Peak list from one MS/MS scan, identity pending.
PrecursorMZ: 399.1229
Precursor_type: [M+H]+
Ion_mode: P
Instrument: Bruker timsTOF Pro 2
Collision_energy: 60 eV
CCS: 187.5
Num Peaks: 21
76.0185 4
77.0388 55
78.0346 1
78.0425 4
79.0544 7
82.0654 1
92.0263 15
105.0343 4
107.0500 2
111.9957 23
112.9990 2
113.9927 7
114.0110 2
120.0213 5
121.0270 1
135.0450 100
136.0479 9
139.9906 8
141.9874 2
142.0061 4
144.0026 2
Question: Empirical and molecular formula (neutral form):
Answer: C20H19ClN4O3
Question: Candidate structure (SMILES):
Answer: COc1ccccc1-c1nc(C2CCN(C(=O)c3cncc(Cl)c3)CC2)no1
Question: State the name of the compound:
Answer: 3-chloro-5-{4-[5-(2-methoxyphenyl)-1,2,4-oxadiazol-3-yl]piperidine-1-carbonyl}pyridine
